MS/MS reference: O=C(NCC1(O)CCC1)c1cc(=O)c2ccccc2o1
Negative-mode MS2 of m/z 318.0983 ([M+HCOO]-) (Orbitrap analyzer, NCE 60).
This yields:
0-5%: 98.0606 [C5H8NO-]. 5-30%: 44.9977, 101.0392 [C8H5-]. 30-100%: 41.9981 [CNO-], 145.0290 [C9H5O2-].
